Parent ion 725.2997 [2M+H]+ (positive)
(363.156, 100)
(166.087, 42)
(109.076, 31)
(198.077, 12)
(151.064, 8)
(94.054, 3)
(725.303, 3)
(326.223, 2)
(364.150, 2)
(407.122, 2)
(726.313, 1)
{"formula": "C18H22N2O6", "fragments": "363.156 C18H23N2O6+, 166.087 C9H12NO2+, 109.076 C6H9N2+", "smiles": "C1CCC(C(=O)O)N1C(=O)C1CC(=O)N(c2ccc(OC)cc2OC)C1", "instrument": "Bruker timsTOF Pro 2", "collision_energy": "20/40/60 eV combined", "ccs": "259.4"}
